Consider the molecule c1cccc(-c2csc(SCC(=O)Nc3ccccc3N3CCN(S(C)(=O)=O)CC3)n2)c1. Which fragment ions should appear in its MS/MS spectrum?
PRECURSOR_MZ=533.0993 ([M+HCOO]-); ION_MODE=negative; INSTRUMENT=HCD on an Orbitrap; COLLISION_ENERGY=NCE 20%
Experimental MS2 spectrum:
487.0937 999 C22H23N4O3S3-
413.1111 434
191.9941 142
206.0096 135
176.0169 123
160.0220 99
326.0632 84 C13H16N3O3S2-
254.0962 35 C11H16N3O2S-
57.9752 34 CNS-
